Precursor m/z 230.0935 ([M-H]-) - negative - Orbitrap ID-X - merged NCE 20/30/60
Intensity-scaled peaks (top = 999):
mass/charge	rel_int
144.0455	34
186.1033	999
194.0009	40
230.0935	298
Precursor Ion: C12H12N3O2-
Fragments: 186.1033 C11H12N3-
Neutral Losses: CO2 (carbon dioxide) to 186.1033
Formula: C12H13N3O2
Name: 1-cyclopentyl-1H-pyrazolo[3,4-b]pyridine-5-carboxylic acid
Smiles: O=C(O)c1cnc2c(cnn2C2CCCC2)c1
